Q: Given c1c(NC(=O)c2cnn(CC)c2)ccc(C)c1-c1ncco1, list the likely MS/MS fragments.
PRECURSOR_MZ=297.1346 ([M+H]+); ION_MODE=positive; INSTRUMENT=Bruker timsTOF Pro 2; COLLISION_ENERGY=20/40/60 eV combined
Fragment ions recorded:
(95.0243,59) / (97.0764,6) / (123.0557,59) / (173.0715,2) / (175.0871,2) / (201.0671,3) / (297.1355,100)
